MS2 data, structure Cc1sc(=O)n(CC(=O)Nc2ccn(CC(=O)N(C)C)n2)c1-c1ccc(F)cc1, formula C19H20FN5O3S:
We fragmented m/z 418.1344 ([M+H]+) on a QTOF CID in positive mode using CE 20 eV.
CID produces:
above 30% of base peak | 222.0389 [C11H9FNOS+] 250.0336 [C12H9FNO2S+] 418.1351 [C19H21FN5O3S+]
5-30% | 169.1085 [C7H13N4O+] 252.0318
below 5% | 194.0439 [C10H9FNS+] 224.0357
Collision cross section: 203.5
